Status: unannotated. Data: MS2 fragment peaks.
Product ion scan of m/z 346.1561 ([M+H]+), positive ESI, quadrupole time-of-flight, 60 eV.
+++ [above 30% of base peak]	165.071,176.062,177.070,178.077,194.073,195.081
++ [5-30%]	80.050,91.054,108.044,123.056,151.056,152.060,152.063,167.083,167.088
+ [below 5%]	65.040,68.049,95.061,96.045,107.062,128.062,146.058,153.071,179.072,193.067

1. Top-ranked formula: C21H19N3O2
2. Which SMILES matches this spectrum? O=C(c1ccccc1Cc1ccccc1)N1CCc2nc[nH]c(=O)c2C1
